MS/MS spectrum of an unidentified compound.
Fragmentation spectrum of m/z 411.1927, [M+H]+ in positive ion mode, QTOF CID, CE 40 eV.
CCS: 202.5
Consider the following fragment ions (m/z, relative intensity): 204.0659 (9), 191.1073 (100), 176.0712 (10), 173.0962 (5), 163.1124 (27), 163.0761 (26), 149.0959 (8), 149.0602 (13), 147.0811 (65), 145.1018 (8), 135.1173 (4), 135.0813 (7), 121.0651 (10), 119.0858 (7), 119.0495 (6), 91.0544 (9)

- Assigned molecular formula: C23H26N2O5
- Structure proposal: c1(CNC(=O)CCCn2c(=O)oc3ccccc32)cc2c(cc1OCC)CC(C)O2
